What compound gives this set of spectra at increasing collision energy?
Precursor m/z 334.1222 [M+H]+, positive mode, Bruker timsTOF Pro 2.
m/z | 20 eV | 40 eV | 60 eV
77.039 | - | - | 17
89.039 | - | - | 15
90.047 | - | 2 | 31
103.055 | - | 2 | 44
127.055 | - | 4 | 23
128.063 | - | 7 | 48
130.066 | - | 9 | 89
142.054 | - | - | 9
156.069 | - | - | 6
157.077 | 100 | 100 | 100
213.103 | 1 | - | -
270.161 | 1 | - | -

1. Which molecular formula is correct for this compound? C16H19N3O3S
2. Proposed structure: CC(C(=O)NC1CC1)S(=O)(=O)Cc1ccc(-n2cccn2)cc1
